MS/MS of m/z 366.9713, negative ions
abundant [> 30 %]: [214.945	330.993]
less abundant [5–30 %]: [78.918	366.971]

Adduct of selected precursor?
[M+Cl]-
Determine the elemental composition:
C11H13BrN2O5
What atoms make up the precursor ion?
C11H13BrClN2O5-
Can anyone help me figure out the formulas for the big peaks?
330.993 C11H12BrN2O5-, 214.945 C6H4BrN2O2-, 78.918 Br-
Substructure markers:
78.918 = bromide
Compound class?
Pyrimidine 2-deoxyribonucleosides
Which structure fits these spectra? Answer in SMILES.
O=c1[nH]c(=O)n(C2CC(O)C(CO)O2)cc1C=CBr
What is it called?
Brivudine
Which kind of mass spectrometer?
Orbitrap ID-X
CE:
NCE 15
